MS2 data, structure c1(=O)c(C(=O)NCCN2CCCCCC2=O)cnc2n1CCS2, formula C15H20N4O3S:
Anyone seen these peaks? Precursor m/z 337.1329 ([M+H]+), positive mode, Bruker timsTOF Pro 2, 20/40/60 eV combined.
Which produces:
(86.0059 4)
(98.0602 2) [C5H8NO+]
(112.1125 3) [C7H14N+]
(113.0170 7) [C4H5N2S+]
(139.1236 8) [C8H15N2+]
(140.1076 100) [C8H14NO+]
(180.0235 8) [C7H6N3OS+]
(181.0073 26) [C7H5N2O2S+]
(224.0496 13) [C9H10N3O2S+]
(337.1335 44) [C15H21N4O3S+]
